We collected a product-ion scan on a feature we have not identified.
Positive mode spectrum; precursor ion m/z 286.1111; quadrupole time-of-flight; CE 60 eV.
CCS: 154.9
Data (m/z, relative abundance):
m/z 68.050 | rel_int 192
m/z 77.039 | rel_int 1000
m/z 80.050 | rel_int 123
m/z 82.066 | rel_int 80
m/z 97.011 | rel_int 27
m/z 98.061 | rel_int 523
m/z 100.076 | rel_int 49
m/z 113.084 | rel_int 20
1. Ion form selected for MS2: [M+H]+
2. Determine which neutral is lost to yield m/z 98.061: C8H12O3S
3. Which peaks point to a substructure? 77.039 = phenyl
4. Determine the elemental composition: C13H19NO4S
5. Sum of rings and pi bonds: 5
6. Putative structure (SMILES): COCC1CC(OC)CN1S(=O)(=O)c1ccccc1
